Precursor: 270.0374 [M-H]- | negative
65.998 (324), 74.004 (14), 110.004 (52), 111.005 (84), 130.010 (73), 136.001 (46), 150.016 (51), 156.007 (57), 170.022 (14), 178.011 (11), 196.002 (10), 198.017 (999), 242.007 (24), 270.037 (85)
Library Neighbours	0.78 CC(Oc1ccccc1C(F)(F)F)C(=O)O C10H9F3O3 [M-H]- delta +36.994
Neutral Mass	271.0456
Candidate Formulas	C7H9ClF3N5O (-0.4 ppm), C8H7F2N7S (-1.8 ppm), C10H5N7O3 (-2.6 ppm), C12H8F3NO3 (-3.5 ppm); 19 CHNOPSFCl formulas within 5 ppm
Formula	C12H8F3NO3
Fragments	198.017 C9H3F3NO-, 150.016 C8H2F2N-
Smiles	CCOC(=O)c1c[nH]c2c(F)c(F)c(F)cc2c1=O
Instrument	Orbitrap ID-X, MSn scans merged into one pseudo-MS2
Collision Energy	merged NCE 20/40/45/60
